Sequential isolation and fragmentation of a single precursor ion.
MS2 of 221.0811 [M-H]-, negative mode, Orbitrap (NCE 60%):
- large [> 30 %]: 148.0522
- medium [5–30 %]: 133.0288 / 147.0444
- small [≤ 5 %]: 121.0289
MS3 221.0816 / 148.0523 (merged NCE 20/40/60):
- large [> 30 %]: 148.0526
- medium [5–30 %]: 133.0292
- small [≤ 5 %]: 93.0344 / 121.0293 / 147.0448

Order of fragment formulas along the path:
C12H13O4-, minus C3H5O2 gives C9H8O2-
Formula: C12H14O4
Smiles: CCOc1ccc2c(c1)CC(C(=O)O)CO2
